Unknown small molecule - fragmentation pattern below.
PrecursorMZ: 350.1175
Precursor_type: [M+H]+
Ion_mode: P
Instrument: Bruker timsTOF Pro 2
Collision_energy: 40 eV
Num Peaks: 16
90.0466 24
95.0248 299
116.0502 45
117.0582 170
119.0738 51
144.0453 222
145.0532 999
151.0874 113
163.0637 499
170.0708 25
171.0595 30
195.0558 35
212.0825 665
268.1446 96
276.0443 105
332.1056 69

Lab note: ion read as [M+H]+, so M = 350.1175 - 1.0073 = 349.1102 Da.
At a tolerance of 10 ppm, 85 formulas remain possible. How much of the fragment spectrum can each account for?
C16H17ClFN5O -1.0 ppm, 100%
C16H19N3O4S +1.7 ppm, 100%
C15H21ClFNO5 +2.8 ppm, 98%
Same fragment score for C16H19N3O4S and C16H17ClFN5O; reported formula C16H19N3O4S (error +1.7 ppm, RDBE 9).
The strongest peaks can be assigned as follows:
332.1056 C16H18N3O3S+, loss of water (H2O)
276.0443 C12H10N3O3S+, loss of C4H10O
171.0595 C7H11N2OS+, loss of C9H9NO3
163.0637 C9H9NO2+, loss of C7H11N2O2S
145.0532 C9H7NO+, loss of C7H13N2O3S
144.0453 C9H6NO+, loss of C7H14N2O3S
119.0738 C8H9N+, loss of C8H11N2O4S
117.0582 C8H7N+, loss of C8H13N2O4S
116.0502 C8H6N+, loss of C8H14N2O4S
Fragments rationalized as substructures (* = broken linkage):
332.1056 *C(=O)c1cccc2c1N(S(=O)(=O)c1cn(CC(C)C)cn1)CC2
276.0443 *C(=O)c1cccc2c1N(S(=O)(=O)c1cn(*)cn1)CC2
163.0637 *N1CCc2cccc(C(=O)O)c21
145.0532 *C(=O)c1cccc2c1N(*)CC2
Compound: 1-{[1-(2-methylpropyl)-1H-imidazol-4-yl]sulfonyl}-2,3-dihydro-1H-indole-7-carboxylic acid. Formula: C16H19N3O4S. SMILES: c12cccc(C(=O)O)c1N(S(=O)(=O)c1cn(CC(C)C)cn1)CC2.
